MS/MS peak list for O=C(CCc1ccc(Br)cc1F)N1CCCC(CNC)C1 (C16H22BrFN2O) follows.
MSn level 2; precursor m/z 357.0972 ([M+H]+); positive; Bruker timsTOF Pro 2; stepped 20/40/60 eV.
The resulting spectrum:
    {69.0702, 2} "C5H9+"
    {96.0814, 2} "C6H10N+"
    {98.0967, 82} "C6H12N+"
    {108.0376, 2} "C7H5F+"
    {121.0450, 2} "C8H6F+"
    {122.0529, 28} "C8H7F+"
    {129.1387, 13} "C7H17N2+"
    {186.9555, 22} "C7H5BrF+"
    {200.9715, 16} "C8H7BrF+"
    {256.0138, 2} "C11H12BrFN+"
    {326.0551, 8} "C15H18BrFNO+"
    {357.0976, 100} "C16H23BrFN2O+"
CCS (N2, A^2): 167.9
